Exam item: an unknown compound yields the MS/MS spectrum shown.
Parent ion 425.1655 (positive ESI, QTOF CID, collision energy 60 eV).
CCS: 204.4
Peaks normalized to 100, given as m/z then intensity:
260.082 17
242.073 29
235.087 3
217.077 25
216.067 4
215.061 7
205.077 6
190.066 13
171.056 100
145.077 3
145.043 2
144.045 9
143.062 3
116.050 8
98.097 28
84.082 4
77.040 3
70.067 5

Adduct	[M+H]+
Formula	C22H24N4O3S
Smiles	c1cccc(-n2cc(C(=O)Nc3cccc(S(=O)(=O)N4CCCCCC4)c3)cn2)c1
